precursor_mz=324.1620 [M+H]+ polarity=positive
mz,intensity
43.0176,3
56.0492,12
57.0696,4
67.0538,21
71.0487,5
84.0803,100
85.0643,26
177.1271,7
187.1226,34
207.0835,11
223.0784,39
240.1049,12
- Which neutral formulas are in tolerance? C12H26ClN5OS (+0.2 ppm), C14H23F2NO5 (+0.9 ppm), C17H25NO3S (-2.4 ppm); 13 CHNOPSFCl formulas within 5 ppm
- Molecular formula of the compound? C17H25NO3S
- Determine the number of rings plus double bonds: 6
- Annotated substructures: sulfonamide; benzene ring
- SMILES: C1(c2ccc(S(=O)(=O)NCC3CCCO3)cc2)CCCCC1
- Which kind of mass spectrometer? Orbitrap ID-X
- Energy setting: NCE 30
